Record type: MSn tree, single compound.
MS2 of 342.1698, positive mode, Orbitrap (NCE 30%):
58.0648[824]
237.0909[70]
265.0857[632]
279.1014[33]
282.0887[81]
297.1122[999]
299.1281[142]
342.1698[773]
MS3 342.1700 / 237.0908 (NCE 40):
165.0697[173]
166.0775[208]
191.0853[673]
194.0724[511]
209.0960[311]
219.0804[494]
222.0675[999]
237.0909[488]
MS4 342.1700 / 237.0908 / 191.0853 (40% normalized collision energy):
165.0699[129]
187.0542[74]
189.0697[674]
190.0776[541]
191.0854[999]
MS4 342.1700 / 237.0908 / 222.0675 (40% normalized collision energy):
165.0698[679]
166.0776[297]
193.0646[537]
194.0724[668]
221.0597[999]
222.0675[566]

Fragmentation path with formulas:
C20H24NO4+, minus C4H11NO2 gives C16H13O2+, minus CH2O2 gives C15H11+
C20H24NO4+, minus C4H11NO2 gives C16H13O2+, minus CH3 gives C15H10O2+
Q: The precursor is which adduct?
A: [M]+
Q: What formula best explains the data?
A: C20H24NO4+
Q: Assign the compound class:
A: Alkaloids and derivatives / Aporphines
Q: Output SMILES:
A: c12c(ccc(OC)c1O)CC1c3c(cc(OC)c(O)c3-2)CC[N+]1(C)C
Q: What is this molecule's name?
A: Magnoflorine
